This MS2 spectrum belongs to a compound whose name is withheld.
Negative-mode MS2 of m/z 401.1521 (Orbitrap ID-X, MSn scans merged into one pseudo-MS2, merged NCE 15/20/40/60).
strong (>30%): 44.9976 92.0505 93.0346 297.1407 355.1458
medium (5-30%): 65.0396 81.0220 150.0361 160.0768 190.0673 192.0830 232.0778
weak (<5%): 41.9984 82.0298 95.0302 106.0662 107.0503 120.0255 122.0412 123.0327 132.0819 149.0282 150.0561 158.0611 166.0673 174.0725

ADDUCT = [M+HCOO]-
FORMULA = C20H21FN2O3
SMILES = O=C(COc1ccccc1)NCC1CC(=O)N(Cc2ccc(F)cc2)C1
